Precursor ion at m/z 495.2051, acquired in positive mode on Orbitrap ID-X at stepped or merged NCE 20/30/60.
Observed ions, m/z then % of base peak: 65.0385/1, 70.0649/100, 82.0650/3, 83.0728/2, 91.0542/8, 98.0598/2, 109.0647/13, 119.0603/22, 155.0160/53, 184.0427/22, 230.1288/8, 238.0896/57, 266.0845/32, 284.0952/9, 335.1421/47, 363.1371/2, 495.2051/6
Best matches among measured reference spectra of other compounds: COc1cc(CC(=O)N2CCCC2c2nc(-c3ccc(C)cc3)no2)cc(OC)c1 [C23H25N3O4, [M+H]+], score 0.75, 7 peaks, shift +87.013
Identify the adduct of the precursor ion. [M+H]+
Theoretical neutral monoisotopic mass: 494.1988
Possible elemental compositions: C13H35ClN10O4S2 (+1.1 ppm), C26H30N4O4S (-1.9 ppm), C19H37Cl2FN2O7 (+3.3 ppm), C18H31FN6O7S (+3.9 ppm), C20H36Cl2N6O2S (-3.9 ppm); 158 CHNOPSFCl formulas within 5 ppm
Molecular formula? C26H30N4O4S
Which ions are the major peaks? 335.1421 C17H23N2O3S+; 266.0845 C13H16NO3S+; 238.0896 C12H16NO2S+; 184.0427 C8H10NO2S+; 155.0160 C7H7O2S+; 119.0603 C7H7N2+; 109.0647 C7H9O+; 70.0649 C4H8N+
Give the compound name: 1-(4-METHYLBENZENESULFONYL)-3-{2-[3-(2-METHYLPHENYL)-1,2,4-OXADIAZOL-5-YL]PYRROLIDINE-1-CARBONYL}PIPERIDINE
Give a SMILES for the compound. Cc1ccc(S(=O)(=O)N2CCCC(C(=O)N3CCCC3c3nc(-c4ccccc4C)no3)C2)cc1
